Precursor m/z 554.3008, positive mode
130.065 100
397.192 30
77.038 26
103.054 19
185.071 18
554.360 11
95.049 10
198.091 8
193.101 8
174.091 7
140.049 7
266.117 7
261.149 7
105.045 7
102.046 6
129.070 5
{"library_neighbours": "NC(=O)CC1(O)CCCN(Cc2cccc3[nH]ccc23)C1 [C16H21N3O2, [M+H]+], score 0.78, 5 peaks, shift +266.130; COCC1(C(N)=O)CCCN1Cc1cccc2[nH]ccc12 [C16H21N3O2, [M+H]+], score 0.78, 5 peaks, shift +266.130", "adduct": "[M+H-2H2O]+", "neutral_mass": "589.3152", "candidate_formulas": "C34H43N3O6 (-0.9 ppm), C28H49Cl2N5O4 (-2.6 ppm), C30H44F5N3OS (+3.6 ppm), C30H47N5O3S2 (+4.4 ppm); 147 CHNOPSFCl formulas within 5 ppm", "formula": "C34H43N3O6", "fragments": "193.101 C15H13+, 185.071 C11H9N2O+, 130.065 C9H8N+, 95.049 C6H7O+, 77.038 C6H5+", "class": "Indoles", "groups": "amide, lactam, ketone, alcohol, benzene ring, indole", "smiles": "CC(=O)NC1CC(=O)C23C(=O)NC(Cc4c[nH]c5ccccc45)C2C(C)=C(C)C(O)C3C=CCC(C)C=C(C)C(O)C1O", "instrument": "Orbitrap ID-X, MSn scans merged into one pseudo-MS2", "collision_energy": "stepped or merged NCE 20/40/60"}
